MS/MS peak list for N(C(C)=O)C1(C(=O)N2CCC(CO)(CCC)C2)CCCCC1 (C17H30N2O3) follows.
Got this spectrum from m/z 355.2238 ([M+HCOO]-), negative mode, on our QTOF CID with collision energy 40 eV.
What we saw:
mz & Height & label \\
122.0966 & 401 & C8H12N- \\
138.0927 & 143 & C8H12NO- \\
140.1076 & 538 & C8H14NO- \\
141.1039 & 153 & C7H13N2O- \\
142.1240 & 61 & C8H16NO- \\
166.0883 & 1000 & C9H12NO2- \\
183.1125 & 156 & C9H15N2O2- \\
310.2277 & 39 & C17H30N2O3- \\
CCS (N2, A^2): 194.0
